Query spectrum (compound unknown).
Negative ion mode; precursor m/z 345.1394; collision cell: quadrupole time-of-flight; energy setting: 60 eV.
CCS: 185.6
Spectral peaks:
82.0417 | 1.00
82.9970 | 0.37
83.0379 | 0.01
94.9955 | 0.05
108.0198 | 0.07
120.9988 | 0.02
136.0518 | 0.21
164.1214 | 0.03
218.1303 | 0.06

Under [M-H]-, neutral M equals 345.1394 + 1.0073 = 346.1467 Da.
Of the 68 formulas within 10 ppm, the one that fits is C17H22N4O2S (+1.0 ppm, RDBE 9).
Fragment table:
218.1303 C12H16N3O-, loss of C5H5NOS
136.0518 C6H6N3O-, loss of C11H15NOS
108.0198 C4H2N3O-, loss of C13H19NOS
94.9955 C5H3S-, loss of C12H18N4O2
82.9970 C4H3S-, loss of C13H18N4O2
82.0417 C3H4N3-, loss of C14H17NO2S
Explained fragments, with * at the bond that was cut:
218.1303 *C(C)C(=O)Nc1ccnn1C1CCCCC1
136.0518 *C(C)C(=O)Nc1ccnn1*
108.0198 *C(=O)Nc1ccnn1*
82.9970 *c1cccs1
Confirmed: CC(NC(=O)c1cccs1)C(=O)Nc1ccnn1C1CCCCC1 (C17H22N4O2S).
